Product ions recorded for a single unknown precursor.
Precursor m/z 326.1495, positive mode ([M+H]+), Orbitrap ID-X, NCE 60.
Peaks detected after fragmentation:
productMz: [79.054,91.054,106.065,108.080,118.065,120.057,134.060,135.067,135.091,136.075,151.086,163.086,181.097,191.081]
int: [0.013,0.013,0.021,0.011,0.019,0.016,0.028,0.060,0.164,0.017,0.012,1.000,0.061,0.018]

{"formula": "C18H19N3O3", "smiles": "CC(=O)c1ccc(NC(=O)Cn2nc3c(cc2=O)CCCC3)cc1"}
